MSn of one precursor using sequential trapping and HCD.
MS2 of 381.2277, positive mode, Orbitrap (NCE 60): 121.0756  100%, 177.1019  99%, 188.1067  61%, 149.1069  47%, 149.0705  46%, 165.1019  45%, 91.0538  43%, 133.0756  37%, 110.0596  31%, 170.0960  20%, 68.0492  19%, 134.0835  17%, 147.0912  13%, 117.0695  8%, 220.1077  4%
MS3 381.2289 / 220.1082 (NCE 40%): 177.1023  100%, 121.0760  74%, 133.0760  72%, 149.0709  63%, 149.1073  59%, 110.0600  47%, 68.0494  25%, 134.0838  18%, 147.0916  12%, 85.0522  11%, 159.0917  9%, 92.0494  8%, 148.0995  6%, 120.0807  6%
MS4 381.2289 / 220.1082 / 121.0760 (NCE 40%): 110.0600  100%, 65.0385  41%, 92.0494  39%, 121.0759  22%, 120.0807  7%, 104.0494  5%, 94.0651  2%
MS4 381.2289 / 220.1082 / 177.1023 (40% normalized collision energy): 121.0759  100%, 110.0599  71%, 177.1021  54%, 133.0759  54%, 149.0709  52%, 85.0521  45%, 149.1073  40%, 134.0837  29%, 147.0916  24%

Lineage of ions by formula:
C22H29N4O2+, minus C11H15N gives C11H14N3O2+, minus C4H5NO2 gives C7H9N2+
C22H29N4O2+, minus C11H15N gives C11H14N3O2+, minus CHNO gives C10H13N2O+
adduct: [M+H]+
formula: C22H28N4O2
smiles: c1(CNC(=O)N2CCCC2Cc2ccccc2)cccnc1N1CCOCC1
